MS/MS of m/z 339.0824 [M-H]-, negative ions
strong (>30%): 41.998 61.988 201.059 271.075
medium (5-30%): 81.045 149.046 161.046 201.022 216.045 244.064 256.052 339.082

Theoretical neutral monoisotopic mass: 340.0902. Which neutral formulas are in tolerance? C15H14F6O2 (-0.4 ppm), C15H15ClF2N4O (-1.7 ppm), C10H15ClF6N4 (+2.2 ppm), C10H13ClN10O2 (-4.3 ppm); 50 CHNOPSFCl formulas within 5 ppm. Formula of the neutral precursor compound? C15H15ClF2N4O. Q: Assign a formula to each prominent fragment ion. 271.075 C14H12ClN4-; 161.046 C7H5N4O-; 41.998 CNO-. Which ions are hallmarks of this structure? 41.998 = cyanate. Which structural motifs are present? urea, benzene ring, pyrazole, aryl chloride. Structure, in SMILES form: Cn1ncc(NC(=O)N2CC(c3ccc(Cl)cc3)C2)c1C(F)F. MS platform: Orbitrap ID-X. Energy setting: 30% (normalized).
